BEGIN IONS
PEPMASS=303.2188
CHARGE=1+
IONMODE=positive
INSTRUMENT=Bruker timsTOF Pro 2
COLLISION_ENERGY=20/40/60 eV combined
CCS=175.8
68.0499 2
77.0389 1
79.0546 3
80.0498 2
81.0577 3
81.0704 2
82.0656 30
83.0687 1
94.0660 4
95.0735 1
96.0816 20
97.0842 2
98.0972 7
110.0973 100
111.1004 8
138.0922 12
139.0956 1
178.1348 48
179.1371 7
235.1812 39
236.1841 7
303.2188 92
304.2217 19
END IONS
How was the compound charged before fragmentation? [M+H]+. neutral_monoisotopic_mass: 302.2107. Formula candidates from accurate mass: C15H31N2O2P (-2.6 ppm), C17H26N4O (+2.9 ppm), C17H34S2 (+4.4 ppm), C14H30N4OS (-8.3 ppm); 9 CHNOPSFCl formulas within 10 ppm. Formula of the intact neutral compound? C17H26N4O. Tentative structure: CC(C)(C)c1cnc(CN2CCCCC2Cn2cccn2)o1.
